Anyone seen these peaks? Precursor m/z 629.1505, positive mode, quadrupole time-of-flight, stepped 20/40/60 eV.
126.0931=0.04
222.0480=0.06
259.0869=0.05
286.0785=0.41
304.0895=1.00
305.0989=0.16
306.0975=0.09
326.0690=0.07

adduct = [2M+Na]+
neutral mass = 303.0819
formula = C15H11F2N3O2
